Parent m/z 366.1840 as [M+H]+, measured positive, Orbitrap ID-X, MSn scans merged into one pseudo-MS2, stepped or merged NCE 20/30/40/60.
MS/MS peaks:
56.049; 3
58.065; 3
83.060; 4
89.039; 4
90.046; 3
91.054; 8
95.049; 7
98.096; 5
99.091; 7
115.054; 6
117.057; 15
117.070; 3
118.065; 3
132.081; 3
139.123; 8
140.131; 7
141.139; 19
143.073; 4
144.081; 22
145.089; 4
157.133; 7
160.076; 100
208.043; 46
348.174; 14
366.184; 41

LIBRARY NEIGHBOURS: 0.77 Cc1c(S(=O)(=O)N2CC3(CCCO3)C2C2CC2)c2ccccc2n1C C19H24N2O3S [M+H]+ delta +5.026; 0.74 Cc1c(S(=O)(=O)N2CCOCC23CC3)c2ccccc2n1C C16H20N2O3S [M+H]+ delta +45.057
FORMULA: C18H27N3O3S
PRECURSOR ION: C18H28N3O3S+
SMILES: Cc1c(S(=O)(=O)N2CCN(CC(C)(C)O)CC2)c2ccccc2n1C
